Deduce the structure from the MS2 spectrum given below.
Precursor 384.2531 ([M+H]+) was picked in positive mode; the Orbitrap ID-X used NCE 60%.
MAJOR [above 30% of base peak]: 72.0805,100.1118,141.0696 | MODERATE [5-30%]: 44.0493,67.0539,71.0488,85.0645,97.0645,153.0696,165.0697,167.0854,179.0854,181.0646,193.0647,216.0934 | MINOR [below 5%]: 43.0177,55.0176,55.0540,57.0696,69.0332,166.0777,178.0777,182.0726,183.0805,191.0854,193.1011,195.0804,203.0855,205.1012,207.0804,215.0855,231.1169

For [M+H]+ the neutral molecule weighs 384.2531 - 1.0073 = 383.2458.
Exam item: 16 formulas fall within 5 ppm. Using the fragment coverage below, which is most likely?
C14H31F2N7O3 +0.5 ppm, 71%
C24H33NO3 -0.6 ppm, 93%
C15H35FN5O3P -0.9 ppm, 57%
C18H34N5O2P +2.1 ppm, 58%
C17H30FN7O2 +3.4 ppm, 58%
Scoring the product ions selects C24H33NO3 (mass error -0.6 ppm, RDBE 9).
Here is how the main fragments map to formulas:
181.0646 C13H9O+, loss of C11H25NO2
179.0854 C14H11+, loss of C10H23NO3
165.0697 C13H9+, loss of C11H25NO3
141.0696 C11H9+, loss of C13H25NO3
100.1118 C6H14N+, loss of C18H20O3
72.0805 C4H10N+, loss of C20H24O3
44.0493 C2H6N+, loss of C22H28O3
Q: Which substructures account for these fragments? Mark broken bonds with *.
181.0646 *C(=O)C(*)Cc1cccc2ccccc12
165.0697 *CC(*)Cc1cccc2ccccc12
141.0696 *Cc1cccc2ccccc12
100.1118 *CCN(CC)CC
Structure: C(C1CCCO1)C(Cc1cccc2ccccc12)C(=O)OCCN(CC)CC (C24H33NO3).
